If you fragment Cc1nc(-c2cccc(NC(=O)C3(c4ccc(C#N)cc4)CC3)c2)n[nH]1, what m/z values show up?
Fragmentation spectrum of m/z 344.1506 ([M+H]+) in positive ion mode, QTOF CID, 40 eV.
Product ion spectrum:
strong (>30%): 115.0550 [C9H7+] 142.0659 [C10H8N+]
medium (5-30%): 140.0500 [C10H6N+] 173.0828 [C9H9N4+] 174.0906 175.0982 [C9H11N4+] 315.1127 [C18H13N5O+] 344.1525 [C20H18N5O+]
CCS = 195.8
